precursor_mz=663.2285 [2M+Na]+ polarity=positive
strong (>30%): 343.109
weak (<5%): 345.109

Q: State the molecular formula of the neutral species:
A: C16H20N2O3S
Q: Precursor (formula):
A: C32H40N4NaO6S2+
Q: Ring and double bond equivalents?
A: 8
Q: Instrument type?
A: Bruker timsTOF Pro 2
Q: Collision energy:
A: 40 eV
Q: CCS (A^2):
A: 246.3
